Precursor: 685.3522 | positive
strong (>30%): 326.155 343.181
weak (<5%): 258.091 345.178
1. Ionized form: [2M+H]+
2. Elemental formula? C15H26N4O3S
3. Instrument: Bruker timsTOF Pro 2
4. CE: 40 eV
5. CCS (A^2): 275.0
